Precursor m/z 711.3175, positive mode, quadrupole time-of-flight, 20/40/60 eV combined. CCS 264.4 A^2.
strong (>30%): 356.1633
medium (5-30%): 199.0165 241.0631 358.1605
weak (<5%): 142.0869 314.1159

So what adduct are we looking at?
[2M+H]+
Empirical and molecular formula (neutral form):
C18H26ClNO4
Please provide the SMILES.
O(CC)c1cc(C(=O)N2CC(C)C(CO)C2)cc(Cl)c1OCCC
Which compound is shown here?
[(3S,4S)-1-(3-chloro-5-ethoxy-4-propoxybenzoyl)-4-methylpyrrolidin-3-yl]methanol
